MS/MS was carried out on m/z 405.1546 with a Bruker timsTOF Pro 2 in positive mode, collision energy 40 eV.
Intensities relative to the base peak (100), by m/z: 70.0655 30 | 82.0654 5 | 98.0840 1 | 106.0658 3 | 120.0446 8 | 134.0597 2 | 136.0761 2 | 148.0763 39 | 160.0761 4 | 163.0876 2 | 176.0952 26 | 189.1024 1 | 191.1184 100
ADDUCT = [M+H]+
FORMULA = C20H19F3N4O2
GROUPS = phenol, tertiary amine, aniline nitrogen, benzene ring, piperazine, trifluoromethyl
SMILES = Oc1ccccc1N1CCN(Cc2nc(-c3cccc(C(F)(F)F)c3)no2)CC1
